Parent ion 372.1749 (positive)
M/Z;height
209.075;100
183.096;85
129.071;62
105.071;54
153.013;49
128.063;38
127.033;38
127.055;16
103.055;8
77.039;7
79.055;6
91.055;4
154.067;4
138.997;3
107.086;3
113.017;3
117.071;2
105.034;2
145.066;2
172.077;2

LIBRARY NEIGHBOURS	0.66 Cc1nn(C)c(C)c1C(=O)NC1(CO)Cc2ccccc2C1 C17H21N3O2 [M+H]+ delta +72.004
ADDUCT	[M+H]+
FORMULA	C20H25N3O2S
FRAGMENTS	209.075 C10H13N2OS+; 183.096 C9H15N2S+; 153.013 C6H5N2OS+; 129.071 C10H9+; 105.071 C8H9+
SMILES	CC1(C)CCc2nc(NC(=O)N3CC(O)CC3c3ccccc3)sc2C1
NAME	N-(6,6-dimethyl-4,5,6,7-tetrahydro-1,3-benzothiazol-2-yl)-4-hydroxy-2-phenylpyrrolidine-1-carboxamide
INSTRUMENT	Bruker timsTOF Pro 2
COLLISION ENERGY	60 eV
CCS	192.7
